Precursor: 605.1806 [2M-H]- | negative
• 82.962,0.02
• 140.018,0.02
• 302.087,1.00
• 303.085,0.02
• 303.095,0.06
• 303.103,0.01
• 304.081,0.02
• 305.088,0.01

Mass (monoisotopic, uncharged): 303.0941
Composition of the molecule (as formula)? C13H18FNO4S
Structure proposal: CC(C)c1ccc(C(=O)O)cc1S(=O)(=O)N(C)CCF
Assigned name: 3-[(2-fluoroethyl)(methyl)sulfamoyl]-4-(propan-2-yl)benzoic acid
Instrument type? Bruker timsTOF Pro 2
Which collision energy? 20 eV
CCS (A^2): 237.6
